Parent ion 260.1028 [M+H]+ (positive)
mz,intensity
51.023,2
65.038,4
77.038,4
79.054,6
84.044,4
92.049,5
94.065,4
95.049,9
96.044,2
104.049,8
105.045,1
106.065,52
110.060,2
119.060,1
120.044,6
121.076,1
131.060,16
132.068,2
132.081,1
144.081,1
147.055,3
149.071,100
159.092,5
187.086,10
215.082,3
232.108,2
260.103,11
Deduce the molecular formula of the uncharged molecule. C13H13N3O3. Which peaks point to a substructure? 77.038 = phenyl. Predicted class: Organoheterocyclic compounds > Isoindoles and derivatives > Isoindolines. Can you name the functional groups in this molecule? lactam; imide; aniline nitrogen; benzene ring. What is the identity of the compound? Lenalidomide. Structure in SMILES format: Nc1cccc2c1CN(C1CCC(=O)NC1=O)C2=O. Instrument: Orbitrap ID-X, MSn scans merged into one pseudo-MS2. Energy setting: stepped or merged NCE 15/20/40/60.
